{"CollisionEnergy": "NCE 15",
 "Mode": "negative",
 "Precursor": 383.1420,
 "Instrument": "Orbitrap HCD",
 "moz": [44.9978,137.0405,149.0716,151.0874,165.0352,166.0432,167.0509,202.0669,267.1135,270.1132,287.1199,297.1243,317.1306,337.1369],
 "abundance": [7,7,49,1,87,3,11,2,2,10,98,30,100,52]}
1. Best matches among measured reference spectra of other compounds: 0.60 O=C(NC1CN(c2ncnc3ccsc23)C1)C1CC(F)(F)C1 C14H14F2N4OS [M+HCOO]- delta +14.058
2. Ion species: [M+HCOO]-
3. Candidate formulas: C17H20F2N2O3 (-1.2 ppm), C8H22F3N6O3P (-1.5 ppm), C13H27N2O4PS (+2.6 ppm), C18H24FO3P (-2.7 ppm); 29 CHNOPSFCl formulas within 5 ppm
4. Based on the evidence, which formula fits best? C17H20F2N2O3
5. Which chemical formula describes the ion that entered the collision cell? C18H21F2N2O5-
6. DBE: 8
7. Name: (2S)-N-[3-(2,6-difluorophenyl)oxetan-3-yl]-5-oxo-1-(propan-2-yl)pyrrolidine-2-carboxamide
8. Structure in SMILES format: CC(C)N1C(=O)CCC1C(=O)NC1(c2c(F)cccc2F)COC1
